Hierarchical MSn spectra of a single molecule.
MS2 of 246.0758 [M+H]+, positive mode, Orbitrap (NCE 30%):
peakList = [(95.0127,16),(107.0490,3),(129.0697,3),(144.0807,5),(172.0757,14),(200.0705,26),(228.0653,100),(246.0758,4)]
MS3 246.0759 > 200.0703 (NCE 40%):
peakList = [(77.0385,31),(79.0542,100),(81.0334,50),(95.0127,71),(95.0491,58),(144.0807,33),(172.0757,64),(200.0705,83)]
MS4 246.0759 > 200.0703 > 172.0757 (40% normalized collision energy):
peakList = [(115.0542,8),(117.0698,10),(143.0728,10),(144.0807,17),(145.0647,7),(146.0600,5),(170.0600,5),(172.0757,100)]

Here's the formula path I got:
C13H12NO4+ -(CH2O2)-> C12H10NO2+ -(CO)-> C11H10NO+
What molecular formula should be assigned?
C13H11NO4
Canonical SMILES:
Cc1ccc(C(=O)O)cc1NC(=O)c1ccco1
